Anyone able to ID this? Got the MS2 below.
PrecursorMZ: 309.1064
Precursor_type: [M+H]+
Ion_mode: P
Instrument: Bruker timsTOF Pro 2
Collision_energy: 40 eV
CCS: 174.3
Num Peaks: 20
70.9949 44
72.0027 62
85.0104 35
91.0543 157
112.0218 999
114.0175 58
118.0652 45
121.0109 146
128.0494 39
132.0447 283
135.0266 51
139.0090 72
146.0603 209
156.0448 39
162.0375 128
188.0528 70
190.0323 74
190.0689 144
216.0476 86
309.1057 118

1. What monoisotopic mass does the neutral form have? 308.0983
2. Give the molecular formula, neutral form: C18H16N2OS
3. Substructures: amide, benzene ring, thiazole
4. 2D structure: Cc1nc(Cc2ccccc2)sc1C(=O)Nc1ccccc1
5. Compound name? 2-benzyl-4-methyl-N-phenyl-1,3-thiazole-5-carboxamide
